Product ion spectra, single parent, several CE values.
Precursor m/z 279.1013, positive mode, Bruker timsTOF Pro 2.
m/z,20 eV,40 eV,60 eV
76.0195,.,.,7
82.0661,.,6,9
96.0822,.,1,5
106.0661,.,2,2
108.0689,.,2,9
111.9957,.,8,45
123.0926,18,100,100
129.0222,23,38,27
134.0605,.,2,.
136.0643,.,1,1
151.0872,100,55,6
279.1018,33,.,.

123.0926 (C7H11N2+) becomes the base peak at high energy, while 151.0872 (C8H11N2O+) holds that role at low energy.
Adduct: [M+H]+
Fragments: 151.0872 C8H11N2O+, 129.0222 C5H6ClN2+, 123.0926 C7H11N2+, 111.9957 C5H3ClN+
Formula: C13H15ClN4O
Smiles: Cc1nn(C)c(C)c1CC(=O)Nc1cc(Cl)ccn1
